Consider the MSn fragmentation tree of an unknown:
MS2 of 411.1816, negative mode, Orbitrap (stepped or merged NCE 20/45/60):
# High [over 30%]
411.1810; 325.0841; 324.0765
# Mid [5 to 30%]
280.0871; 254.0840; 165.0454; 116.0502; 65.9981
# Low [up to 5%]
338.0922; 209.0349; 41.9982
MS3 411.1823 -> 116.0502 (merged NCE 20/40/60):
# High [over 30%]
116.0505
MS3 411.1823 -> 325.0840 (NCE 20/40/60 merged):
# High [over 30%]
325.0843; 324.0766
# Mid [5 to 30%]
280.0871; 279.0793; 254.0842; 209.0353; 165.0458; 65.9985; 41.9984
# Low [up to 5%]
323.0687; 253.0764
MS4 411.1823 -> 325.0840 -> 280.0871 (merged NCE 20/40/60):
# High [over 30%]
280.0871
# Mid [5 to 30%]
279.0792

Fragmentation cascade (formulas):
C25H23N4O2- -(C17H17N3O2)-> C8H6N-
C25H23N4O2- -(C5H12N)-> C20H11N3O2- -(CHO2)-> C19H10N3-
{"adduct": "[M-H]-", "formula": "C25H24N4O2", "class": "Indoles and derivatives / N-alkylindoles", "smiles": "CN(C)CCCn1cc(C2=C(c3c[nH]c4ccccc34)C(=O)NC2=O)c2ccccc21", "name": "bisindolylmaleimide i"}
